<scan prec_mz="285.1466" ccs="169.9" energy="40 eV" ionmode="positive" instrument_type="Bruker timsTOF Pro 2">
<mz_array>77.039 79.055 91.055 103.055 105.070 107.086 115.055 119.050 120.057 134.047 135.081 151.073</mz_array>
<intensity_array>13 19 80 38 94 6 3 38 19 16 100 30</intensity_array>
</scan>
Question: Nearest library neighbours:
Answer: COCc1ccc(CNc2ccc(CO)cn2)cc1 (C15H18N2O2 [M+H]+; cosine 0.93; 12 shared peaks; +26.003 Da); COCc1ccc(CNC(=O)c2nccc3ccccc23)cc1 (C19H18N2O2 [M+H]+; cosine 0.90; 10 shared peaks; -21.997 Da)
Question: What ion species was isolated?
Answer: [M+H]+
Question: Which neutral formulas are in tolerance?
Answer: C13H20F4O2 (-2.2 ppm), C14H16N6O (+2.7 ppm), C10H24N2O5S (-4.5 ppm), C18H20O3 (-6.8 ppm), C11H22F2N2O2S (+8.2 ppm); 26 CHNOPSFCl formulas within 10 ppm
Question: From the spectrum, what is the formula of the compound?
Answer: C14H16N6O
Question: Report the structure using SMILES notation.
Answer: COCc1ccc(CNc2nc(N)nc3nc[nH]c23)cc1
